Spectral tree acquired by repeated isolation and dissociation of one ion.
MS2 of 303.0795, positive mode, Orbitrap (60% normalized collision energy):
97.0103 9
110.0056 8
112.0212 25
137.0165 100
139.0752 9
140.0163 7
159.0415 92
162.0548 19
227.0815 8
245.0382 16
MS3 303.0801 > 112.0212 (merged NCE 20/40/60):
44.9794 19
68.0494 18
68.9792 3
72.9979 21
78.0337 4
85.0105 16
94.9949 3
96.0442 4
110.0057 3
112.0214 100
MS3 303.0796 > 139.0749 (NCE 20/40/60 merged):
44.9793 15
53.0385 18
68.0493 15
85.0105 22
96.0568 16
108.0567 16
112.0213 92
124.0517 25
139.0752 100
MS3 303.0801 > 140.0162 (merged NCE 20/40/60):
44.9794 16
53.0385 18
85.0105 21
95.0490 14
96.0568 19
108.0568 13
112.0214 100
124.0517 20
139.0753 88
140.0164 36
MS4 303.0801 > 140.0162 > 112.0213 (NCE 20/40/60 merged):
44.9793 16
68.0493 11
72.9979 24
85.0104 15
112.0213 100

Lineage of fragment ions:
C15H15N2O3S+ -(C7H4N2OS)-> C8H11O2+
Identify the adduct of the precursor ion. [M+H]+
Identify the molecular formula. C15H14N2O3S
Structure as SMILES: COc1ccc(Nc2nc(-c3ccoc3)cs2)c(OC)c1
